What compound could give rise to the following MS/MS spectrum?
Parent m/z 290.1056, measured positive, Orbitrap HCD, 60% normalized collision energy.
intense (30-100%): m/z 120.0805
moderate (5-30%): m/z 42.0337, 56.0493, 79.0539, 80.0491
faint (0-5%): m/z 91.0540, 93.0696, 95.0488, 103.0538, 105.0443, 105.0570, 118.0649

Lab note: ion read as [M+H-H2O]+, so M = 290.1056 + 17.0033 = 307.1089 Da.
Of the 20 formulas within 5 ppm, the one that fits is C15H18ClN3O2 (+0.4 ppm, RDBE 8).
Annotated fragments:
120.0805 C8H10N+, loss of C7H7ClN2O
95.0488 C6H7O+, loss of C9H10ClN3
80.0491 C5H6N+, loss of C10H11ClN2O
79.0539 C6H7+, loss of C9H10ClN3O
56.0493 C3H6N+, loss of C12H11ClN2O
42.0337 C2H4N+, loss of C13H13ClN2O
Fragmentation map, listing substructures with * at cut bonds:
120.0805 *CCC(*)c1cccn1C
80.0491 *c1cccn1C
79.0539 *c1ccccc1*
Taken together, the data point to Cn1cccc1C(O)CCNC(=O)Nc1ccccc1Cl (C15H18ClN3O2).
